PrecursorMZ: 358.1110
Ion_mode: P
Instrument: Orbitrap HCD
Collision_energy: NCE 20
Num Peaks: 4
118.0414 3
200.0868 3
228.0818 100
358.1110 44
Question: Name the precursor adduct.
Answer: [M+H]+
Question: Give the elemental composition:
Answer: C19H17ClFN3O
Question: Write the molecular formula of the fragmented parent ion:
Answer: C19H18ClFN3O+
Question: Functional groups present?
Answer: amide, benzene ring, pyrazole, aryl fluoride, aryl chloride
Question: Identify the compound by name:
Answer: 4-[(4-chloro-3,5-dimethyl-1H-pyrazol-1-yl)methyl]-N-(2-fluorophenyl)benzamide
Question: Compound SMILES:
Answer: Cc1nn(Cc2ccc(C(=O)Nc3ccccc3F)cc2)c(C)c1Cl
